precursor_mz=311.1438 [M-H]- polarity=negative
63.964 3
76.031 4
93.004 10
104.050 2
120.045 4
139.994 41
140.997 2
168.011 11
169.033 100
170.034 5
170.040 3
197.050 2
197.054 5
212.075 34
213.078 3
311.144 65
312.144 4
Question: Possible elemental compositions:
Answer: C15H24N2O3S (+1.0 ppm), C18H20F4 (+3.1 ppm), C13H21FN6S (-6.9 ppm); 36 CHNOPSFCl formulas within 10 ppm
Question: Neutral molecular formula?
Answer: C15H24N2O3S
Question: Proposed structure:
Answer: CCS(=O)(=O)c1ccc(N(C)CC(=O)NC(C)(C)C)cc1
Question: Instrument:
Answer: Bruker timsTOF Pro 2
Question: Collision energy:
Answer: stepped 20/40/60 eV
Question: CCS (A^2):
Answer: 177.4
